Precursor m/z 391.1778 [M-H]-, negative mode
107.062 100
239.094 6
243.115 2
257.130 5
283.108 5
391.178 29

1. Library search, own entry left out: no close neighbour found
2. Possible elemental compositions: C22H24N4O3 (+0.6 ppm), C15H30F2O9 (-1.8 ppm), C18H20N10O (+7.4 ppm), C19H34Cl2N2S (+7.9 ppm), C10H30ClN8O4P (+8.8 ppm); 92 CHNOPSFCl formulas within 10 ppm
3. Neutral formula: C22H24N4O3
4. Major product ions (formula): 283.108 C16H15N2O3-; 257.130 C15H17N2O2-; 239.094 C13H11N4O-; 107.062 C6H7N2-
5. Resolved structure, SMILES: CCCOc1ccc(Oc2ncccc2CNC(=O)Nc2ccncc2C)cc1
6. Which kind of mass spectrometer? Bruker timsTOF Pro 2
7. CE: 20 eV
8. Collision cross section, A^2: 216.6
